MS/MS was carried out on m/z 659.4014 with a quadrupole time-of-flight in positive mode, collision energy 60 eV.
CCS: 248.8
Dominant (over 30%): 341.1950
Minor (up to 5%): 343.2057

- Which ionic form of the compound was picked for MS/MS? [2M+Na]+
- MolecularFormula: C17H26N4O2
- Label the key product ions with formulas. 341.1950 C17H26N4NaO2+
